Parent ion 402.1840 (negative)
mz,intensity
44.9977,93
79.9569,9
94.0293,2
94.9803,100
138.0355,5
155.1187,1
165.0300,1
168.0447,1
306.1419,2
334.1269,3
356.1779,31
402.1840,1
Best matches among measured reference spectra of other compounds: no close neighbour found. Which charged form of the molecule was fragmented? [M+HCOO]-. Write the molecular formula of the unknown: C20H24FN3O2. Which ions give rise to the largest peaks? 356.1779 C20H23FN3O2-, 138.0355 C10H4N-. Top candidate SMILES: CC1(N)CCCCC1C(=O)NCc1ccc(Oc2cccnc2)c(F)c1. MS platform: Orbitrap ID-X. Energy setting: NCE 15/20/60 merged.
